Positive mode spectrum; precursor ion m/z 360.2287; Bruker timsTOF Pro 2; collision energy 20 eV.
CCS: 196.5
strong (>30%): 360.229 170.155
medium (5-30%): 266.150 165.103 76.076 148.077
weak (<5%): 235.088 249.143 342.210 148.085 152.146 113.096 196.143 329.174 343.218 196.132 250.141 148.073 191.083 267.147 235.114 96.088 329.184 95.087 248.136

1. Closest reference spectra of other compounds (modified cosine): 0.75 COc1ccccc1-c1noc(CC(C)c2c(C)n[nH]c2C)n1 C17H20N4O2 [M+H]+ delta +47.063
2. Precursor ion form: [M+H]+
3. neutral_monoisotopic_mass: 359.2209
4. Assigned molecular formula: C20H29N3O3
5. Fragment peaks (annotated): 266.150 C13H20N3O3+; 170.155 C10H20NO+; 165.103 C9H13N2O+
6. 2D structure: CNC(=O)c1ccc(CNC(=O)N2CC(C)OC3(CCCCC3)C2)cc1
